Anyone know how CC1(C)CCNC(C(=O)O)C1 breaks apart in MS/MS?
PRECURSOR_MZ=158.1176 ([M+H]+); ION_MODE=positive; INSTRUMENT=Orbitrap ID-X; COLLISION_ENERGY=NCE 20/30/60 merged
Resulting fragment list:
high (over 30%): m/z 56.049 [C3H6N+]; 112.112 [C7H14N+]; 158.118 [C8H16NO2+]
mid (5 to 30%): m/z 80.024
low (up to 5%): m/z 65.001
